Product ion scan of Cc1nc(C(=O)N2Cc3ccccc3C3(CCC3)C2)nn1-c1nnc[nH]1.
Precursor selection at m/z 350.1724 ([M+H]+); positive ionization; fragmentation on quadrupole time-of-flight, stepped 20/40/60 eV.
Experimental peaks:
91.0544: 8%; 115.0544: 17%; 127.0543: 6%; 128.0621: 15%; 129.0700: 54%; 136.0256: 11%; 142.0776: 9%; 144.0812: 11%
157.1014: 8%; 177.0522: 54%; 194.0788: 9%; 322.1412: 6%; 350.1730: 100%
